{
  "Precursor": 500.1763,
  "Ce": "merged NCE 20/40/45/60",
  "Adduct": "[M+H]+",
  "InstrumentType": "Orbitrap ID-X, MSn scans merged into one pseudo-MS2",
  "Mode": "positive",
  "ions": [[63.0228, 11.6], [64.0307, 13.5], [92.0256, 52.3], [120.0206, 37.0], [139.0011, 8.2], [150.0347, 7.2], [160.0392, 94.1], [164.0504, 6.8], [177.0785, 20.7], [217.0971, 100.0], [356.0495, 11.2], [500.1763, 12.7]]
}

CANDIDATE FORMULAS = C24H32ClFNO5P (-0.1 ppm), C24H26FN5O4S (+0.1 ppm), C24H23F6N3O2 (-0.8 ppm), C13H26ClF4N9O5 (+1.7 ppm), C18H28F3N5O6S (-4.4 ppm); 179 CHNOPSFCl formulas within 5 ppm
FORMULA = C24H26FN5O4S
FRAGMENTS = 356.0495 C17H11FN3O3S+, 217.0971 C12H13N2O2+, 160.0392 C9H6NO2+, 63.0228 C5H3+
CLASS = Anilides
SMILES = O=C(NCCCN1CCOCC1)c1ccc(OCc2nnc(C(=O)Nc3ccccc3F)s2)cc1
NAME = N-(2-FLUOROPHENYL)-5-[(4-{[3-(MORPHOLIN-4-YL)PROPYL]CARBAMOYL}PHENOXY)METHYL]-1,3,4-THIADIAZOLE-2-CARBOXAMIDE
